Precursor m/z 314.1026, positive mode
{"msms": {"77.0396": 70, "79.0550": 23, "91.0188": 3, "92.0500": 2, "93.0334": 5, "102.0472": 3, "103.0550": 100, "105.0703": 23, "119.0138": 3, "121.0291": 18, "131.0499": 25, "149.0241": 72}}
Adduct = [M+H]+
Formula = C17H15NO5
Smiles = O=C(NCCc1ccc(C(=O)O)cc1)c1cccc2c1OCO2
Name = 4-{2-[(1,3-dioxaindan-4-yl)formamido]ethyl}benzoic acid
Instrument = Bruker timsTOF Pro 2
Collision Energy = 60 eV
Ccs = 170.2
